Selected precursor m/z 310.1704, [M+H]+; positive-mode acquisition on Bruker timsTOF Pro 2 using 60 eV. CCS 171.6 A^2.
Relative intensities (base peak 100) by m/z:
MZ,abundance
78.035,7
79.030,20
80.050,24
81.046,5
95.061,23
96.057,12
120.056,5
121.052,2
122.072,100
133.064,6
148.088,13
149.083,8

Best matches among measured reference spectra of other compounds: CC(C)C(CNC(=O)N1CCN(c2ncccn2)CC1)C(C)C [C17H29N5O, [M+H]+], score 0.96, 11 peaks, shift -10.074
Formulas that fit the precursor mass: C14H23N5OS (+2.6 ppm), C19H20FN3 (-3.2 ppm), C11H27N5OS2 (-8.3 ppm), C14H20FN5O2 (+9.8 ppm); 21 CHNOPSFCl formulas within 10 ppm
Candidate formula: C14H23N5OS
Canonical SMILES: CCC(CSC)NC(=O)N1CCN(c2ncccn2)CC1
